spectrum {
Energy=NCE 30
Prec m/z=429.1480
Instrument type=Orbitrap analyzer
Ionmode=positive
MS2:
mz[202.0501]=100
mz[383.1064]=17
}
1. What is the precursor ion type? [M+H]+
2. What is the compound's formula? C22H24N2O5S
3. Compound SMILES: CCOC(=O)c1c(CC(C)C)csc1NC(=O)c1cccc(N2C(=O)CCC2=O)c1
